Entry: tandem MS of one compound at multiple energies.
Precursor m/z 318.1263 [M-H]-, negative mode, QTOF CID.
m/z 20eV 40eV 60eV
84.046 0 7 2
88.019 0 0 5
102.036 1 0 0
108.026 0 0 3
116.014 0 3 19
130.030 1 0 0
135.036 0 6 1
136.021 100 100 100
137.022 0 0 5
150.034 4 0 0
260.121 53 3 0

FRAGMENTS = 260.121 C14H15FN3O-; 136.021 C7H3FNO-; 116.014 C7H2NO-
FORMULA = C16H18FN3O3
SMILES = N#Cc1ccc(OCC(=O)NCCCN2CCCC2=O)cc1F
